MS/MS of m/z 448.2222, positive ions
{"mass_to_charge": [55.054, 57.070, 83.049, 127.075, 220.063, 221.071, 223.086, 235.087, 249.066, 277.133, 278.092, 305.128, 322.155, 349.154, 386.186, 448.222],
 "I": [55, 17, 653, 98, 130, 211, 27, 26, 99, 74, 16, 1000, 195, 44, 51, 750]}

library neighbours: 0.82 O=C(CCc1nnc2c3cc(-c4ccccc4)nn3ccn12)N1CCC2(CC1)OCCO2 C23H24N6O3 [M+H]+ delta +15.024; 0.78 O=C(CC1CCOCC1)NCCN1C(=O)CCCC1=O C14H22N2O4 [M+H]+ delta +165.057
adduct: [M+H]+
candidate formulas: C26H29N3O4 (-2.0 ppm), C16H30ClF4N7O (+2.8 ppm), C14H32F2N7O5P (-4.8 ppm); 70 CHNOPSFCl formulas within 5 ppm
formula: C26H29N3O4
groups: amide; benzene ring; piperidine
smiles: CC(C)Cn1c(=O)c(-c2ccc(C(=O)N3CCC4(CC3)OCCO4)cc2)nc2ccccc21
name: 3-(4-{1,4-DIOXA-8-AZASPIRO[4.5]DECANE-8-CARBONYL}PHENYL)-1-(2-METHYLPROPYL)-1,2-DIHYDROQUINOXALIN-2-ONE
instrument: Orbitrap ID-X
collision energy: merged NCE 20/30/60
